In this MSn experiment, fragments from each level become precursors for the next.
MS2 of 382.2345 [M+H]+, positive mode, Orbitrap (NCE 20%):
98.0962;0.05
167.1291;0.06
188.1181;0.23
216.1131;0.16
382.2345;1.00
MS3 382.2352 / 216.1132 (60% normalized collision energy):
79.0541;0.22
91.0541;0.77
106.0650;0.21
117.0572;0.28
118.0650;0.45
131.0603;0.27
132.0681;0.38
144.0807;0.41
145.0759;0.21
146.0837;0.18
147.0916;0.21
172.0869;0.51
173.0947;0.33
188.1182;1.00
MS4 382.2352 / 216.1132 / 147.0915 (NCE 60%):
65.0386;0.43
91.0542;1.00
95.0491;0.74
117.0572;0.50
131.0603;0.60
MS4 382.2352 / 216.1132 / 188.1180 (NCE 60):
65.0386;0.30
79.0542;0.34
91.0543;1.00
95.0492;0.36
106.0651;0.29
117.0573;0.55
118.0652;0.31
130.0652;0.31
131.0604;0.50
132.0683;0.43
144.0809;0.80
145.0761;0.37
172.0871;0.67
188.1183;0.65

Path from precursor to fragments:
C20H28N7O+, minus C8H14N4 gives C12H14N3O+, minus CO gives C11H14N3+
- What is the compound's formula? C20H27N7O
- Can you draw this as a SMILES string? Cc1nc2c(c(C)nn2C)c(C)c1CC(=O)N1CCCC(Cn2ccnn2)C1
